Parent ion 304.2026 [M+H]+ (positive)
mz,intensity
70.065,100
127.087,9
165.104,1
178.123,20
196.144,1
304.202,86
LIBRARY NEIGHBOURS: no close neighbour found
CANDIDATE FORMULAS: C17H25N3O2 (+2.1 ppm), C15H30NO3P (-3.3 ppm), C12H26ClN7 (+5.0 ppm), C12H23F2N7 (-9.8 ppm); 10 CHNOPSFCl formulas within 10 ppm
FORMULA: C17H25N3O2
FRAGMENTS: 178.123 C11H16NO+; 127.087 C6H11N2O+; 70.065 C4H8N+
RDBE: 7
GROUPS: amide; methoxy; pyrrolidine; pyrazole
SMILES: COc1c(C2CCCN2C(=O)CC2C=CCC2)c(C)nn1C
INSTRUMENT: Bruker timsTOF Pro 2
COLLISION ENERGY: 20 eV
CCS: 173.9
